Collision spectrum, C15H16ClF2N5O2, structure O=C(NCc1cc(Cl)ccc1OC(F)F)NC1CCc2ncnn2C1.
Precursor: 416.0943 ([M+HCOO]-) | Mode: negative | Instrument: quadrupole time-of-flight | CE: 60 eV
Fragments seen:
126.996 98 C6H4ClO-
140.003 113
154.007 32
156.022 999 C7H7ClNO-
CCS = 190.5
